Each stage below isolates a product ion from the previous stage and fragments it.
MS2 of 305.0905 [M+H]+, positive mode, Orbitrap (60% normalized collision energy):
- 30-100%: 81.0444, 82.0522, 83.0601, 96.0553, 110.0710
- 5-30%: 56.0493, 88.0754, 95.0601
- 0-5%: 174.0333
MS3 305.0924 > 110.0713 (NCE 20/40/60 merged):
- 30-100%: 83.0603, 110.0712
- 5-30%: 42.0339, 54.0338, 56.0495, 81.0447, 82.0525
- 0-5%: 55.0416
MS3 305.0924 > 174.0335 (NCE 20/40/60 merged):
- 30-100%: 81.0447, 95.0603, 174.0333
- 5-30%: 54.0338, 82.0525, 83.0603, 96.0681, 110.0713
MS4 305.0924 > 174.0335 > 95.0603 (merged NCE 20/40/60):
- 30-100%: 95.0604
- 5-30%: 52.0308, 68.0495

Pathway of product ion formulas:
C10H17N4O5S+ -(C5H9NO5S)-> C5H8N3+
C10H17N4O5S+ -(C5H9NO3)-> C5H8N3O2S+ -(HNO2S)-> C5H7N2+
1. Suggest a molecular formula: C10H16N4O5S
2. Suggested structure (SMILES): Cn1nccc1C(NS(=O)(=O)N1CCOCC1)C(=O)O
